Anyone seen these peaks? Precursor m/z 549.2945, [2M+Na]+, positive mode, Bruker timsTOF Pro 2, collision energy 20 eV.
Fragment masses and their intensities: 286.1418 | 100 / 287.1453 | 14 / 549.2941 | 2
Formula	C15H21NO3
